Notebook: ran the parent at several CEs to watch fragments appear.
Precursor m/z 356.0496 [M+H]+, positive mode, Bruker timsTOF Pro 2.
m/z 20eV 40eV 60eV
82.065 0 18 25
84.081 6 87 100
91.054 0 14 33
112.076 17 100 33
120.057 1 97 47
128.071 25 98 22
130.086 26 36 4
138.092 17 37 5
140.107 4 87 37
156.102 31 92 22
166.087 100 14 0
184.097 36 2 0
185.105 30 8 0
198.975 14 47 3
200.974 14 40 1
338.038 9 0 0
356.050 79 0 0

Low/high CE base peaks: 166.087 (C9H12NO2+) / 84.081 (C5H10N+).
1. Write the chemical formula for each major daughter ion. 198.975 C8H8BrO+, 185.105 C9H15NO3+, 184.097 C9H14NO3+, 166.087 C9H12NO2+, 156.102 C8H14NO2+, 140.107 C8H14NO+, 138.092 C8H12NO+, 130.086 C6H12NO2+
2. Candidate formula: C15H18BrNO4
3. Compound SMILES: CC(Oc1ccccc1Br)C(=O)N1CCCC(C(=O)O)C1
4. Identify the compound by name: 1-[2-(2-bromophenoxy)propanoyl]piperidine-3-carboxylic acid
